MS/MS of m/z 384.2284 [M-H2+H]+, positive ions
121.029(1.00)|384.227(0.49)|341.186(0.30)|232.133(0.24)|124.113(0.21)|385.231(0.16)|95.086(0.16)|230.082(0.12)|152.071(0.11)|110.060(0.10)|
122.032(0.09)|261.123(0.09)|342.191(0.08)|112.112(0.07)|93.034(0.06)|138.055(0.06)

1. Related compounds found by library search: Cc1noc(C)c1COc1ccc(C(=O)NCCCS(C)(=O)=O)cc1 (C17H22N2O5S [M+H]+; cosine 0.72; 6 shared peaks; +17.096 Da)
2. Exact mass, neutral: 385.2365
3. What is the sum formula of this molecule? C22H31N3O3
4. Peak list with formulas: 341.186 C20H25N2O3+, 232.133 C14H18NO2+, 230.082 C13H12NO3+, 152.071 C8H10NO2+, 124.113 C8H14N+, 121.029 C7H5O2+, 110.060 C6H8NO+, 95.086 C7H11+
5. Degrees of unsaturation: 9
6. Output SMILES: Cc1noc(C)c1COc1ccc(C(=O)NCC2(N(C)C)CCCCC2)cc1
7. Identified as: 4-[(3,5-dimethyl-1,2-oxazol-4-yl)methoxy]-N-{[1-(dimethylamino)cyclohexyl]methyl}benzamide
8. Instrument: Bruker timsTOF Pro 2
9. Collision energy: 20/40/60 eV combined
10. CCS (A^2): 194.1
